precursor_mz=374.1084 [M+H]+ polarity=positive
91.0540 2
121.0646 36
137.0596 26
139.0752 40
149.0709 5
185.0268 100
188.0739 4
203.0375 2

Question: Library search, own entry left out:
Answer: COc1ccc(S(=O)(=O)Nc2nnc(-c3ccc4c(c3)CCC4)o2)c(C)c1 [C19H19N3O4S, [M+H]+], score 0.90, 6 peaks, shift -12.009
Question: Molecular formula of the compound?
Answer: C16H23NO5S2
Question: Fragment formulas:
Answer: 188.0739 C8H14NO2S+; 185.0268 C8H9O3S+; 121.0646 C8H9O+
Question: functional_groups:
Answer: sulfone, methoxy, sulfonamide, benzene ring, piperidine
Question: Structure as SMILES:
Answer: COc1ccc(S(=O)(=O)N2CCCC3(CCS(=O)(=O)C3)C2)c(C)c1
Question: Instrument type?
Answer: Orbitrap ID-X
Question: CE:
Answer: NCE 30%
